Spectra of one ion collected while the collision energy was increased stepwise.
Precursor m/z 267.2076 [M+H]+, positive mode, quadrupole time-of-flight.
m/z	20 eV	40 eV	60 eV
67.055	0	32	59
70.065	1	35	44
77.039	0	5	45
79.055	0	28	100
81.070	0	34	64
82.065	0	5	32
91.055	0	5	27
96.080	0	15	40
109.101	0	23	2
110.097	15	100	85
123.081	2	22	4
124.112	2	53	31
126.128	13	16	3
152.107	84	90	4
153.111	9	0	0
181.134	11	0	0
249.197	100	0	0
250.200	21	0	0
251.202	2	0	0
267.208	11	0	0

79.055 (C6H7+) becomes the base peak at high energy, while 249.197 (C15H25N2O+) holds that role at low energy.
Question: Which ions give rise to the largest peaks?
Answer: 249.197 C15H25N2O+, 181.134 C10H17N2O+, 152.107 C9H14NO+, 126.128 C8H16N+, 124.112 C8H14N+, 123.081 C8H11O+, 110.097 C7H12N+, 109.101 C8H13+
Question: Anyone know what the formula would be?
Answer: C15H26N2O2
Question: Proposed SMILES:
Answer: O=C(NCCC1(O)CCC1)N1CCCC(C2CC2)C1
